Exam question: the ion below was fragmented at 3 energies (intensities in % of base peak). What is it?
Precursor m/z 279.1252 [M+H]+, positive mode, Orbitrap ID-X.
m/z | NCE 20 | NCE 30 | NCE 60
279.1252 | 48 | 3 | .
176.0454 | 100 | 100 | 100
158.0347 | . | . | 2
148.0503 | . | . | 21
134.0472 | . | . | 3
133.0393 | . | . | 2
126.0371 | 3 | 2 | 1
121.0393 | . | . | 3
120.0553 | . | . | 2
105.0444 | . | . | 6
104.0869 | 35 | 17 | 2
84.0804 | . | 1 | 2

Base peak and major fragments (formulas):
176.0454 C8H6N3O2+, 148.0503 C7H6N3O+, 104.0869 C5H11FN+
Formula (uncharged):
C13H15FN4O2
Assigned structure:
O=C1NCc2cc(NC(=O)N3CCCC(F)C3)cnc21
